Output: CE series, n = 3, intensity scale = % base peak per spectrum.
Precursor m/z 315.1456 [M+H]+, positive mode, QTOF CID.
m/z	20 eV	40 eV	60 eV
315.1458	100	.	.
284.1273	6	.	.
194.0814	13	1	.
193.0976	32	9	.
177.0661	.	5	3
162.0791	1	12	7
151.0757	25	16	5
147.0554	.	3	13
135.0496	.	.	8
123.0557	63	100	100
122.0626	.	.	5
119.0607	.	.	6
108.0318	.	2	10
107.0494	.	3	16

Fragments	193.0976 C10H13N2O2+; 162.0791 C9H10N2O+; 151.0757 C9H11O2+; 107.0494 C7H7O+
Formula	C16H18N4O3
Smiles	CCc1cc(-c2nc(Cc3ccc(OC)c(OC)c3)no2)n[nH]1
Name	3-[(3,4-dimethoxyphenyl)methyl]-5-(5-ethyl-1H-pyrazol-3-yl)-1,2,4-oxadiazole
